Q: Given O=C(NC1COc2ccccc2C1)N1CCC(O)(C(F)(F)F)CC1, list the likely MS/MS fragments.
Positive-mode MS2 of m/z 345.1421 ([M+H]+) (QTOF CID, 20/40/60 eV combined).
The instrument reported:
77.021:37[C3H3F2+] 85.046:23 95.030:32[C3H5F2O+] 103.036:21[C5H5F2+] 105.052:30[C5H7F2+] 105.071:67 115.036:151[C3H6F3O+] 125.022:43[C4H4F3O+] 132.063:76[C6H8F2N+] 133.066:56 135.043:83[C6H6F3+] 150.092:26[C9H12NO+] 152.069:100[C6H9F3N+] 153.053:40[C6H8F3O+] 170.080:135[C6H11F3NO+] 178.048:31[C7H7F3NO+] 196.058:999[C7H9F3NO2+] 345.142:869[C16H20F3N2O3+]
